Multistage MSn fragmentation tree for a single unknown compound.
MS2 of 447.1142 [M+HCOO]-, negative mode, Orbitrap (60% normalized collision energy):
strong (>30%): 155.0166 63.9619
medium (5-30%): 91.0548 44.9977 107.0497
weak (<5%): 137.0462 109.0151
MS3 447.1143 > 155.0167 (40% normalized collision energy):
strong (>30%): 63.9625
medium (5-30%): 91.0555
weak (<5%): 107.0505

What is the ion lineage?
C20H20FN4O5S- -(C13H13FN4O3)-> C7H7O2S-
Identify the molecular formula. C19H19FN4O3S. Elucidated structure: Cc1ccc(S(=O)(=O)CCC(=O)Nc2ncn(Cc3cccc(F)c3)n2)cc1.
